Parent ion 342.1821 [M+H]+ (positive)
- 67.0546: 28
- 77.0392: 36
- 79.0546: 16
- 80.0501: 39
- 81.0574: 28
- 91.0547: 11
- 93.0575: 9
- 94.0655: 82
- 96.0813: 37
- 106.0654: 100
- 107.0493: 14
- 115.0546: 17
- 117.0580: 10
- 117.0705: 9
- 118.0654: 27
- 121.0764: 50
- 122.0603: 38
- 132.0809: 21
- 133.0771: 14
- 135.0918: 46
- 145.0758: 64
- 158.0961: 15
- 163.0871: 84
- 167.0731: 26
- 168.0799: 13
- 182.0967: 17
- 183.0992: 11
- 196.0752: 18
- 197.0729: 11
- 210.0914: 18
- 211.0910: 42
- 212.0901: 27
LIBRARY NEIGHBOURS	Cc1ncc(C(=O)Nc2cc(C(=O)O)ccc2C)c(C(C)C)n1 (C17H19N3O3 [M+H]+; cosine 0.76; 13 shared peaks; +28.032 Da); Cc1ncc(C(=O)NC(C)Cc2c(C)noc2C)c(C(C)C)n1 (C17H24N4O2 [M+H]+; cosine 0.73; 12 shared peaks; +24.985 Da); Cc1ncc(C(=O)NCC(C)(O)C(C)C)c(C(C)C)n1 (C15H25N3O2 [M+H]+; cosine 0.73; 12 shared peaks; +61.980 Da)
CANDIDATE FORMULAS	C14H26F3N3OS (-0.1 ppm), C12H23N9OS (+0.6 ppm), C19H23N3O3 (+2.6 ppm); 41 CHNOPSFCl formulas within 10 ppm
FORMULA	C19H23N3O3
FRAGMENTS	163.0871 C9H11N2O+; 145.0758 C9H9N2+; 135.0918 C8H11N2+; 122.0603 C7H8NO+; 121.0764 C7H9N2+; 106.0654 C7H8N+; 94.0655 C6H8N+; 77.0392 C6H5+
SMILES	Cc1ncc(C(=O)Nc2ccc(CC(C)C(=O)O)cc2)c(C(C)C)n1
INSTRUMENT	Bruker timsTOF Pro 2
COLLISION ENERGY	60 eV
CCS	177.9
